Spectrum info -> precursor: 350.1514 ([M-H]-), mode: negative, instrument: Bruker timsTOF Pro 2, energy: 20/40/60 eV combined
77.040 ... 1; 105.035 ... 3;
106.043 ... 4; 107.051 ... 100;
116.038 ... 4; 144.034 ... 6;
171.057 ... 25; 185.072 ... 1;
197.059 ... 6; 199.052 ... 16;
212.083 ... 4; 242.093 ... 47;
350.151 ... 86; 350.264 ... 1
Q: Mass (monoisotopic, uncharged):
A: 351.1583
Q: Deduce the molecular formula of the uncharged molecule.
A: C20H21N3O3
Q: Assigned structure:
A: Cc1ccc(OCCNC(=O)CCc2nc3ccccc3c(=O)[nH]2)cc1
